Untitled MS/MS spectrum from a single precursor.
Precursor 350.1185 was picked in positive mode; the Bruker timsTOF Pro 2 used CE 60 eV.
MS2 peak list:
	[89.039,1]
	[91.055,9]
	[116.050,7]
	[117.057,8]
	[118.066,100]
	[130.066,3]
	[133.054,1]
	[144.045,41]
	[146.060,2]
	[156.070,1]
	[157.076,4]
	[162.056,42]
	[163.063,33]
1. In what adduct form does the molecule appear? [M+H]+
2. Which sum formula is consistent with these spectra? C16H19N3O4S
3. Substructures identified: carboxylic acid, aniline nitrogen, sulfonamide, benzene ring, imidazole
4. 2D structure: CC(C)Cn1cnc(S(=O)(=O)N2CCc3ccc(C(=O)O)cc32)c1
5. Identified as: 1-{[1-(2-methylpropyl)-1H-imidazol-4-yl]sulfonyl}-2,3-dihydro-1H-indole-6-carboxylic acid
